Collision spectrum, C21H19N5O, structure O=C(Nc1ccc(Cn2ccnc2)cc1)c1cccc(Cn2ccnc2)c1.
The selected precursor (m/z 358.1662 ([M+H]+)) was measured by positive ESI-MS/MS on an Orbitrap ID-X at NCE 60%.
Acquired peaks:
| m/z | rel. int. | ion |
|---|---|---|
| 89.0383 | 34 | C7H5+ |
| 117.0332 | 20 | C8H5O+ |
| 118.0410 | 88 |  |
| 130.0649 | 34 |  |
| 132.0442 | 49 | C8H6NO+ |
| 144.0441 | 25 |  |
| 157.0757 | 31 | C10H9N2+ |
| 185.0708 | 62 | C11H9N2O+ |
| 193.0886 | 31 | C14H11N+ |
| 194.0963 | 74 | C14H12N+ |
| 203.0814 | 94 |  |
| 222.0914 | 100 | C15H12NO+ |
